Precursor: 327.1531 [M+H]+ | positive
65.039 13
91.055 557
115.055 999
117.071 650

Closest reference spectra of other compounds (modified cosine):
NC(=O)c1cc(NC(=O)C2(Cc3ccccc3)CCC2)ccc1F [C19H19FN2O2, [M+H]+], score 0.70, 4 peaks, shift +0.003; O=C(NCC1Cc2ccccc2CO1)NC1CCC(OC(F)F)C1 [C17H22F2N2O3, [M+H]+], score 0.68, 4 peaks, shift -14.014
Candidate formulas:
C19H22N2OS (+1.7 ppm), C11H18N8O4 (+2.2 ppm), C17H27O2PS (-3.4 ppm), C19H19FN2O2 (+8.5 ppm); 44 CHNOPSFCl formulas within 10 ppm
Formula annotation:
C19H22N2OS
Precursor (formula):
C19H23N2OS+
SMILES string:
N1(C(=O)C2(c3ccccc3)CC2)CCC(c2nc(C)cs2)CC1
MS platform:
Bruker timsTOF Pro 2
Which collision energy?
60 eV
Collision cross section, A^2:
171.6
